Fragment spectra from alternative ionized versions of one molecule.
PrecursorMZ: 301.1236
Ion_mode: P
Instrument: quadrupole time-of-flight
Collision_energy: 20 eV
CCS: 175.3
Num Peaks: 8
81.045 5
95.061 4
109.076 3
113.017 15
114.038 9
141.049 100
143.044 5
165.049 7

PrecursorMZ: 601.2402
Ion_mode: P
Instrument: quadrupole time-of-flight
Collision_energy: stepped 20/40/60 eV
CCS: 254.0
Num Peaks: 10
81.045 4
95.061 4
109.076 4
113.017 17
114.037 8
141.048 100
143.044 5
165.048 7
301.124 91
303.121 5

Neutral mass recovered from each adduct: 300.1163 from 301.1236 as [M+H]+; 300.1165 from 601.2402 as [2M+H]+.
FORMULA: C14H16N6S
FRAGMENTS: from the [2M+H]+ precursor, 301.124 C14H17N6S+; 141.048 C6H9N2S+; 109.076 C6H9N2+; 95.061 C5H7N2+; 81.045 C4H5N2+
SMILES: c1cc(C)ccc1-n1nnnc1SCCCc1cn[nH]c1
